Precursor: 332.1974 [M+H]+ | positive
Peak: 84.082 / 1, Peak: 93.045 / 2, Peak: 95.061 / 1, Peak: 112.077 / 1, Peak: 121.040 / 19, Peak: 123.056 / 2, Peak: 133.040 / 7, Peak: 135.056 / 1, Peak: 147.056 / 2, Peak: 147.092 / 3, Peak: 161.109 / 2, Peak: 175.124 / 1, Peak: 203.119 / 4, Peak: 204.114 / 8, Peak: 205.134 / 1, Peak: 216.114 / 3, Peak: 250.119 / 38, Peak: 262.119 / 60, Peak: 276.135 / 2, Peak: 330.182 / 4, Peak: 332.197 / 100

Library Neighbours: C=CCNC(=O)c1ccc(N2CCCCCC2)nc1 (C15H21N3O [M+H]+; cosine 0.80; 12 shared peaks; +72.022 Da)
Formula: C18H25N3O3
Precursor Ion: C18H26N3O3+
Smiles: CC1CCCCN1c1cc(C(=O)N2CCC(C)(C(=O)O)C2)ccn1
Instrument: Bruker timsTOF Pro 2
Collision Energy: 40 eV
Ccs: 183.8
